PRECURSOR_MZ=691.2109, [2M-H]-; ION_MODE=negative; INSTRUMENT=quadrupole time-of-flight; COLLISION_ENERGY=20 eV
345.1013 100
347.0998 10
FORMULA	C18H19ClN2O3
PRECURSOR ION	C36H37Cl2N4O6-
FRAGMENTS	345.1013 C18H18ClN2O3-
